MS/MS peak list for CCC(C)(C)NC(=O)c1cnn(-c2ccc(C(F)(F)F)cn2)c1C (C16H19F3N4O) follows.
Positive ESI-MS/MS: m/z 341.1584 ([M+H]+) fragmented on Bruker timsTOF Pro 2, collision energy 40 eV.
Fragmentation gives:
[146.0220,13] [C6H3F3N+]  [185.0457,10]  [187.0486,34]  [199.0513,3]  [213.0277,4]
[226.0587,2] [C10H7F3N3+]  [228.0749,41] [C10H9F3N3+]  [254.0541,100] [C11H7F3N3O+]  [271.0811,27] [C11H10F3N4O+]
